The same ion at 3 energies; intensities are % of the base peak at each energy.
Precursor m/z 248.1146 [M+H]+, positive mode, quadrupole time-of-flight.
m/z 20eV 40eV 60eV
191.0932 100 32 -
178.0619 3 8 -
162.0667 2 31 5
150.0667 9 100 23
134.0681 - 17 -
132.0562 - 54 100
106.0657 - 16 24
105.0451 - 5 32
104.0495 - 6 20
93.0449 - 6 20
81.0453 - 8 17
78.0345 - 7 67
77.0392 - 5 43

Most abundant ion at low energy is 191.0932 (C9H11N4O+); at high energy it is 132.0562 (C7H6N3+).
What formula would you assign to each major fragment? 191.0932 C9H11N4O+, 162.0667 C8H8N3O+, 132.0562 C7H6N3+
Deduce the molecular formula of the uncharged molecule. C11H13N5O2
Predicted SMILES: N(C)(C(=O)NC)C(=O)c1cnc2[nH]nc(C)c2c1
